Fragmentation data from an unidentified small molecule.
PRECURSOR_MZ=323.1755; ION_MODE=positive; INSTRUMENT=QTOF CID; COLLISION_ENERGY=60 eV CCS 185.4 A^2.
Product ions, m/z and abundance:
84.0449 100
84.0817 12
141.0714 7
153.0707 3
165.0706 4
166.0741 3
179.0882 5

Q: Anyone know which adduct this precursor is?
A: [M+H]+
Q: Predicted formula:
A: C20H22N2O2
Q: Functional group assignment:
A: amide, lactam, benzene ring, piperidine
Q: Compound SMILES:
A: O=C1CCC(C(=O)N2CCC(c3cccc4ccccc34)CC2)N1
